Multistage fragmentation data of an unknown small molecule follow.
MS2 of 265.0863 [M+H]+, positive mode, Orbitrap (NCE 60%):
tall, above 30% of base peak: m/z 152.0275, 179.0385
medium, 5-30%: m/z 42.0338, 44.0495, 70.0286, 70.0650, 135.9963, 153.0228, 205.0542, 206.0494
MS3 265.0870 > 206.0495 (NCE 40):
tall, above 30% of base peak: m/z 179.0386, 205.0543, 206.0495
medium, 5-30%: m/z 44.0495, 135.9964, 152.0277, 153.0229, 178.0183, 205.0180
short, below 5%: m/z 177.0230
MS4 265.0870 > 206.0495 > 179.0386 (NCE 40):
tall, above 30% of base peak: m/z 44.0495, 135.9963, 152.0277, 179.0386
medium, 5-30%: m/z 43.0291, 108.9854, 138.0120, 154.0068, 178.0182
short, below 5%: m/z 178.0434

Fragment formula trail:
C10H13N6OS+ -(C2H5NO)-> C8H8N5S+ -(CHN)-> C7H7N4S+
{"formula": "C10H12N6OS", "smiles": "NC(=O)N1CCN(c2ncnc3scnc23)CC1"}
